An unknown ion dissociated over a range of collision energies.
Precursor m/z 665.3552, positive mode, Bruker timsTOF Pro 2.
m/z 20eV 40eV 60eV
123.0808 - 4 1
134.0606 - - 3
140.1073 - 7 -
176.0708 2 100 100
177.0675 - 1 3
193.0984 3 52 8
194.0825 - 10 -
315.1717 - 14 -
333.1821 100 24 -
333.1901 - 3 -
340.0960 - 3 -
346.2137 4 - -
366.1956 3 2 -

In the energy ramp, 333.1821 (C18H25N2O4+) starts as the base peak and 176.0708 (C10H10NO2+) ends as it.
1. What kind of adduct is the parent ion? [2M+H]+
2. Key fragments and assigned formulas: 333.1821 C18H25N2O4+, 315.1717 C18H23N2O3+, 193.0984 C10H13N2O2+, 176.0708 C10H10NO2+
3. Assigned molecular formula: C18H24N2O4
4. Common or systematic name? 2-[1-(3-acetamido-2-methylbenzamido)cyclohexyl]acetic acid
5. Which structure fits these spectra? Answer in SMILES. c1cc(NC(C)=O)c(C)c(C(=O)NC2(CC(=O)O)CCCCC2)c1
